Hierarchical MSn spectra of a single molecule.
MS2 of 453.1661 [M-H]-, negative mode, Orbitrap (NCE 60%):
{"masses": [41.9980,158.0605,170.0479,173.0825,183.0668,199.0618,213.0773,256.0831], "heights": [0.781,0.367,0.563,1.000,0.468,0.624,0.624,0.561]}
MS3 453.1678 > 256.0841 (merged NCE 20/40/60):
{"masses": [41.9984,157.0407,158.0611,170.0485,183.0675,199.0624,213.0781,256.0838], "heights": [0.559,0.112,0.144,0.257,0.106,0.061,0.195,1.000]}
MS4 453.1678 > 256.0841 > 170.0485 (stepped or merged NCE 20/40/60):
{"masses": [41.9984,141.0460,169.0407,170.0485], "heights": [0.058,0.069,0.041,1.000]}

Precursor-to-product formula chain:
C25H21N6O3- -(C13H11NO)-> C12H10N5O2- -(C2H4N3O)-> C10H6N2O-
1. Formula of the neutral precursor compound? C25H22N6O3
2. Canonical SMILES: CC1(c2ccc3ccccc3c2)NC(=O)N(CC(=O)Nc2ccc(-c3n[nH]c(C)n3)cc2)C1=O
